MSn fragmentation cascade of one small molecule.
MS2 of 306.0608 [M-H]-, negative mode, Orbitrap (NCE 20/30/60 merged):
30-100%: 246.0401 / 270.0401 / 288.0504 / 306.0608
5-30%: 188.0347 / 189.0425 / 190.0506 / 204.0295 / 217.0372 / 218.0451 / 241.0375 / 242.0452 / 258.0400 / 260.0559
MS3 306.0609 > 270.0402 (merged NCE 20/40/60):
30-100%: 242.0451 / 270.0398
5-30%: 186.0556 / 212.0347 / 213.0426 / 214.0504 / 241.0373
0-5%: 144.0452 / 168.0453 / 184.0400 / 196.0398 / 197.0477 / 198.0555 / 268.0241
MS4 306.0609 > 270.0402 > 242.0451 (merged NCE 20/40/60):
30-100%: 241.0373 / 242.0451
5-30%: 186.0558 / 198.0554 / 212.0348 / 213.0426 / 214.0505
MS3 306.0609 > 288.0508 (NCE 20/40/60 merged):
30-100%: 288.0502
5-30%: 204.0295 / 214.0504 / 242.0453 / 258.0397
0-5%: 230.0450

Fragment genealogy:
C14H12NO7- -(H4O2)-> C14H8NO5- -(CO)-> C13H8NO4-
C14H12NO7- -(H2O)-> C14H10NO6-
FORMULA	C14H13NO7
CLASS	Organoheterocyclic compounds > Quinolines and derivatives > Benzoquinolines
NP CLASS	Alkaloids; Tyrosine alkaloids
SMILES	O=C1NC2C(=CC(O)C(O)C2O)c2cc3c(c(O)c21)OCO3
NAME	Narciclasine
